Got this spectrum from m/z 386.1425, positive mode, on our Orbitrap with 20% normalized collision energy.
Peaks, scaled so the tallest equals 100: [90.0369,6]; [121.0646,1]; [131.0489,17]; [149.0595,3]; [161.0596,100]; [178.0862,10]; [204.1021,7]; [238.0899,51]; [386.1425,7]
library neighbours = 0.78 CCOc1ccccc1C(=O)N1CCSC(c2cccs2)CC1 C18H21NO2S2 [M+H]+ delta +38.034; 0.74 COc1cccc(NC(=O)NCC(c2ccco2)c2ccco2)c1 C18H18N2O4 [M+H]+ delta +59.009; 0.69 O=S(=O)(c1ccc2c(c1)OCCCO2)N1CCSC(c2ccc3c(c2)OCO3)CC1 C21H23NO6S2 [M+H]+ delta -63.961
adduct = [M+H]+
formula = C21H23NO4S
smiles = COc1ccccc1CC(=O)N1CCSC(c2ccc3c(c2)OCO3)CC1
